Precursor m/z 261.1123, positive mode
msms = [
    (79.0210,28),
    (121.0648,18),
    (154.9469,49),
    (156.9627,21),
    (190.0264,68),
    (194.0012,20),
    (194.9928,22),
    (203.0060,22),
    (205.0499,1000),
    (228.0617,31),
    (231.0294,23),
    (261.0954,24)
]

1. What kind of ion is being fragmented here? [M+H]+
2. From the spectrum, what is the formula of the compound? C15H16O4
3. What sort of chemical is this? Hydroxycoumarins
4. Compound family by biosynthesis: Shikimates and Phenylpropanoids / Coumarins / Simple coumarins
5. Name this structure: Cedrelopsin
6. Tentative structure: COc1cc2ccc(=O)oc2c(CC=C(C)C)c1O
7. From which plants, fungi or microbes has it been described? Clausena excavata, Cedrelopsis grevei
8. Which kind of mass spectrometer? Orbitrap ID-X
9. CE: NCE 30%
